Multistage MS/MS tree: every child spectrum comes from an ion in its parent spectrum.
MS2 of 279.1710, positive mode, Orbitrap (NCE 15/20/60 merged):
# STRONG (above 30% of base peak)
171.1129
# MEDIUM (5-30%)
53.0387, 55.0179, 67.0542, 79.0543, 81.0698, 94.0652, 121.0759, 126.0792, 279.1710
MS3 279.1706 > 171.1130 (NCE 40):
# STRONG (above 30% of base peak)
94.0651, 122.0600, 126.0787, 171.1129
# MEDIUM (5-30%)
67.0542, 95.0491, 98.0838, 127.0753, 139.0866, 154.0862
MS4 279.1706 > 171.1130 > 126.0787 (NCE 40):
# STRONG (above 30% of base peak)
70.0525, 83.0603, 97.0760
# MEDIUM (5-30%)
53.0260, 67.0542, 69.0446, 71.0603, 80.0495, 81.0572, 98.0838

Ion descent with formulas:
C15H23N2O3+ -(C7H8O)-> C8H15N2O2+ -(C2H5O)-> C6H10N2O+
Question: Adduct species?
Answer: [M+H]+
Question: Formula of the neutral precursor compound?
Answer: C15H22N2O3
Question: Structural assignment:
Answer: COCC1(c2noc(C3CC3C3CC3)n2)CCOCC1
